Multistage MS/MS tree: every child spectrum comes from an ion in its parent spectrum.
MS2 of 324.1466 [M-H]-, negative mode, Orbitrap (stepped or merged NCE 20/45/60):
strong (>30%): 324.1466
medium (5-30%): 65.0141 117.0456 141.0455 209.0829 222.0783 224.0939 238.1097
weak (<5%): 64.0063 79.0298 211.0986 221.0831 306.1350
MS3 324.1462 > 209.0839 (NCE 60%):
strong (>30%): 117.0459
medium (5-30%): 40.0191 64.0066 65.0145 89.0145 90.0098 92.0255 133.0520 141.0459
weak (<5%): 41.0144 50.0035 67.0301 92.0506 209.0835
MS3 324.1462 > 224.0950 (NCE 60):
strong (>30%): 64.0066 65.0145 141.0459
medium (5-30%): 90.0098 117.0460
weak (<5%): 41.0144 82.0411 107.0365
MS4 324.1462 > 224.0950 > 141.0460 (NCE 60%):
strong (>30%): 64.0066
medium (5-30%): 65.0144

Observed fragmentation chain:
C17H18N5O2- -(C5H9NO2)-> C12H9N4-
C17H18N5O2- -(C5H8O2)-> C12H10N5-
Q: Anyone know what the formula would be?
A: C17H19N5O2
Q: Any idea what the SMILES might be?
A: Cc1nc(NCC2(O)CCOC2)c2cnn(-c3ccccc3)c2n1
